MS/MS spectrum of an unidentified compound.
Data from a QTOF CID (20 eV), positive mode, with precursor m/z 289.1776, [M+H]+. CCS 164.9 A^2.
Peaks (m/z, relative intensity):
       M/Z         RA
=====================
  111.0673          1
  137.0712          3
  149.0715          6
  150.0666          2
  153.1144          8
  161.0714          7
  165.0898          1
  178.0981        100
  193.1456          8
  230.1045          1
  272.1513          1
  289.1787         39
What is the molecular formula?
C14H20N6O
Structural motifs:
tertiary amine, pyrrolidine
What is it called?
6-(1-{[1-(propan-2-yl)-1H-1,2,4-triazol-5-yl]methyl}pyrrolidin-2-yl)pyridazin-3-ol
Assigned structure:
CC(C)n1ncnc1CN1CCCC1c1ccc(O)nn1
